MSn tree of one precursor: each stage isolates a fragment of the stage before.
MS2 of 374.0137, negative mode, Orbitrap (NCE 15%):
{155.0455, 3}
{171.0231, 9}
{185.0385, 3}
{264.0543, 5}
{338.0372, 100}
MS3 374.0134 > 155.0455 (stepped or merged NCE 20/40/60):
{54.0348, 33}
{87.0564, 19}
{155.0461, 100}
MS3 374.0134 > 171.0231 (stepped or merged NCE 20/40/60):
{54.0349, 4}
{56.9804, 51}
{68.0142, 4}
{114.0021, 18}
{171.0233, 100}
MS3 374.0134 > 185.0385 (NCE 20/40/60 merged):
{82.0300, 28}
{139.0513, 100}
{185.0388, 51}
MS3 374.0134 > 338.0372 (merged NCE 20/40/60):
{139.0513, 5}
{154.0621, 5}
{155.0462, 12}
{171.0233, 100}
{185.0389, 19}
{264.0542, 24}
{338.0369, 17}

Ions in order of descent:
C14H14Cl2N3O3S- -(C8H7Cl2NO)-> C6H7N2O2S-
C14H14Cl2N3O3S- -(C7H5Cl2NO)-> C7H9N2O2S-
C14H14Cl2N3O3S- -(ClH)-> C14H13ClN3O3S-
Question: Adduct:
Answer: [M+Cl]-
Question: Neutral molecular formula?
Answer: C14H14ClN3O3S
Question: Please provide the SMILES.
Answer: Cn1c(SCC(=O)Nc2ccc(Cl)cc2)cc(=O)n(C)c1=O
